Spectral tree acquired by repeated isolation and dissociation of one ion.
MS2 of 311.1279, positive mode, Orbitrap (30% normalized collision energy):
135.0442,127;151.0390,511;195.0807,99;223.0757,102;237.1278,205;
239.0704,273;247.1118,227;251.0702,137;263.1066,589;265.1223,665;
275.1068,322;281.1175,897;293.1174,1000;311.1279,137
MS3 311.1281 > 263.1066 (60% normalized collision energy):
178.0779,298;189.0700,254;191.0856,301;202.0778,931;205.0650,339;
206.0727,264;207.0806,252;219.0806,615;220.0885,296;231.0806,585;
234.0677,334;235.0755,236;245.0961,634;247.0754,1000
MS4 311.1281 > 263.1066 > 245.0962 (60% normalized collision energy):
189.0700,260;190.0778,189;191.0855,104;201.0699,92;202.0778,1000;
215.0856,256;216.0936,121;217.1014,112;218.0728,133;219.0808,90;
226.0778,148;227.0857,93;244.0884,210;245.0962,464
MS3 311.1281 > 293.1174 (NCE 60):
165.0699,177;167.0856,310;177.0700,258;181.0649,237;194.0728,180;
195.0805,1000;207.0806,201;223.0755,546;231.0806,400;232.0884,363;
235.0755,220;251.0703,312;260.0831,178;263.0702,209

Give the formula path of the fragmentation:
C19H19O4+ -(CH4O2)-> C18H15O2+ -(H2O)-> C18H13O+
C19H19O4+ -(H2O)-> C19H17O3+
ADDUCT	[M+H]+
FORMULA	C19H18O4
SMILES	CC1Cc2ccc3c(c2C(O)C1)C(=O)c1cccc(O)c1C3O
